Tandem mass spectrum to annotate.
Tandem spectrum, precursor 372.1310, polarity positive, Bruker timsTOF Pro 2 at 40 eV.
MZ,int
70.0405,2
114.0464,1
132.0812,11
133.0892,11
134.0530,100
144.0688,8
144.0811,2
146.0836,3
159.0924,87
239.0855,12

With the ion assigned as [M+H]+, the free molecule has mass 372.1310 - 1.0073 = 371.1237.
formula_candidates=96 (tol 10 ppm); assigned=C15H19F2N5O2S; error=+2.6 ppm; rdbe=8
Peak-by-peak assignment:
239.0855 C11H15N2O2S+, loss of C4H5F2N3
134.0530 C4H6F2N3+, loss of C11H14N2O2S
132.0812 C9H10N+, loss of C6H10F2N4O2S
Fragment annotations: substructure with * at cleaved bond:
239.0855 *CNc1cccc2c1CCN(S(C)(=O)=O)C2
134.0530 *c1ncnn1CC(F)F
132.0812 *c1cccc2c1CCN(*)C2
Note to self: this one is CS(=O)(=O)N1CCc2c(cccc2NCc2ncnn2CC(F)F)C1, C15H19F2N5O2S.
